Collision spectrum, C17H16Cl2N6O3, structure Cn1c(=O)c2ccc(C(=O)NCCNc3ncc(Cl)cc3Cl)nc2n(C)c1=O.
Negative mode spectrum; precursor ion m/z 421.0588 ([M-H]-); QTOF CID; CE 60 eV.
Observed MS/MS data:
TALL (30-100%): 124.9911 [C5H2ClN2-] / 160.9675 [C5H3Cl2N2-] / 133.0396
MEDIUM (5-30%): 190.0621 [C9H8N3O2-] / 153.0460 / 283.0883 / 219.0933
SHORT (0-5%): 219.0904 [C10H11N4O2-]
